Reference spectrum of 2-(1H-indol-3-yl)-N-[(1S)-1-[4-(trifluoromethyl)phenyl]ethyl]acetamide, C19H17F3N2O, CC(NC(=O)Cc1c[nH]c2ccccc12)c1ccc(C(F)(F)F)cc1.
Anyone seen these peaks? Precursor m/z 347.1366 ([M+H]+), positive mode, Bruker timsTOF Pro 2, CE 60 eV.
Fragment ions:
strong (>30%): 130.0660 133.0456
medium (5-30%): 77.0389 [C6H5+] 103.0548 [C8H7+] 153.0518
weak (<5%): 127.0365 128.0498 [C9H6N+] 173.0573 [C9H8F3+]
Ion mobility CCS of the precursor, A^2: 181.8
